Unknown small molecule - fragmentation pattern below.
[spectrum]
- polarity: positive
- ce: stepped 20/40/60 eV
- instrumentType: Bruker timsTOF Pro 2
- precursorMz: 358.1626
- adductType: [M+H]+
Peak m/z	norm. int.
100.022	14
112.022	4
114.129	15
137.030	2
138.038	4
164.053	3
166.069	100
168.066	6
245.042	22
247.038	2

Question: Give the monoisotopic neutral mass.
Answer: 357.1545
Question: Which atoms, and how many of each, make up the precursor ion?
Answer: C16H28N3O2S2+
Question: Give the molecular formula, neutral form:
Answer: C16H27N3O2S2
Question: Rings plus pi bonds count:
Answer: 5
Question: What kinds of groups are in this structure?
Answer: sulfonamide; thiazole
Question: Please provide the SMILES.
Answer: C1(N(C)S(=O)(=O)NC2(c3nc(C)cs3)CCCC2)CCCCC1
